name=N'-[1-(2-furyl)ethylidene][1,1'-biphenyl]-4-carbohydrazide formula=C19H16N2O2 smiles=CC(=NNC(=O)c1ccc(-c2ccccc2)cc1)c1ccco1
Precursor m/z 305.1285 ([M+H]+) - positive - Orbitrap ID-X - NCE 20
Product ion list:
w [<5%]: 151.050 [C7H7N2O2+],196.076 [C13H10NO+],237.102 [C15H13N2O+]
s [>30%]: 108.044 [C6H6NO+],181.065 [C13H9O+],305.128 [C19H17N2O2+]
